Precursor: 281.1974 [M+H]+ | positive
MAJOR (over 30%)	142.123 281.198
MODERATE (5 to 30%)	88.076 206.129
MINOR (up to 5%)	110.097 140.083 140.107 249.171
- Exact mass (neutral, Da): 280.1899
- Molecular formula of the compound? C14H24N4O2
- Calculated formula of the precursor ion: C14H25N4O2+
- SMILES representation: C(COC)N1CCC(Nc2nc(C)cc(OC)n2)CC1
- Instrument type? Bruker timsTOF Pro 2
- Which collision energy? 20 eV
- Collision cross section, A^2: 162.8
